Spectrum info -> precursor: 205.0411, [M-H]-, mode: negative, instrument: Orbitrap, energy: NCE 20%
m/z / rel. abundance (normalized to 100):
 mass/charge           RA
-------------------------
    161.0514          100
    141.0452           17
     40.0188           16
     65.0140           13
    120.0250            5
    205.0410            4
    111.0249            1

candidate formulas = C7H11ClF4 (-0.8 ppm), C13H6N2O (+1.8 ppm), C10H7FN2O2 (-3.8 ppm), C5H10N4O3S (+4.9 ppm); 5 CHNOPSFCl formulas within 5 ppm
formula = C10H7FN2O2
fragments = 161.0514 C9H6FN2-, 141.0452 C9H5N2-, 65.0140 C3HN2-
rdbe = 8
smiles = O=C(O)c1cc(-c2ccccc2F)n[nH]1
